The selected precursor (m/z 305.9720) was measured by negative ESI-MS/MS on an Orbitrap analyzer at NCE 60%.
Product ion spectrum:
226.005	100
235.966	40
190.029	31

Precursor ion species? [M-H]-. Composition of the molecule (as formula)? C14H7Cl2NO3. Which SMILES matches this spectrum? O=C(O)c1ccc(-c2nc3cc(Cl)cc(Cl)c3o2)cc1.
